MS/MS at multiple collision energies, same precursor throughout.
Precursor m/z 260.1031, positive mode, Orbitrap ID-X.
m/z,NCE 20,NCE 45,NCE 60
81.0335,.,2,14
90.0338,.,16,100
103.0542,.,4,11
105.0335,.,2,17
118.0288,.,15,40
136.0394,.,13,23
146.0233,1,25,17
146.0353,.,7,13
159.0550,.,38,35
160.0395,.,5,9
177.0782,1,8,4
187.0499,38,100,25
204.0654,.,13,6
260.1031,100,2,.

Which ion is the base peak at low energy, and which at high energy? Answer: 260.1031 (C13H14N3O3+) and 90.0338 (C6H4N+), respectively.
ADDUCT	[M+H]+
FRAGMENTS	187.0499 C10H7N2O2+; 159.0550 C9H7N2O+; 118.0288 C7H4NO+; 105.0335 C7H5O+; 90.0338 C6H4N+
FORMULA	C13H13N3O3
SMILES	Cc1nnc(-c2cccc(C(=O)N3CC(O)C3)c2)o1
